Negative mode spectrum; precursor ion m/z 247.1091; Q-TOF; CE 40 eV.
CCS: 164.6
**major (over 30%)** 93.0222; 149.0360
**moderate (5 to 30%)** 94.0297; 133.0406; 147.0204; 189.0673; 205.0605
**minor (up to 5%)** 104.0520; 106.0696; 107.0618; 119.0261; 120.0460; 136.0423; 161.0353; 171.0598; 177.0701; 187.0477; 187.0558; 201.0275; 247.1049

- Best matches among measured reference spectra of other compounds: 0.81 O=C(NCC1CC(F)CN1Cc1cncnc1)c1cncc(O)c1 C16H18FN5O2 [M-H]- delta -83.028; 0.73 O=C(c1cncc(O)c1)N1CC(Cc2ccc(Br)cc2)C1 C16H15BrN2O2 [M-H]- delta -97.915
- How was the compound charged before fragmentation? [M-H]-
- Mass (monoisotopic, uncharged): 248.1161
- Give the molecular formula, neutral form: C13H16N2O3
- Proposed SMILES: C=CCOC1CCN(C(=O)c2cncc(O)c2)C1
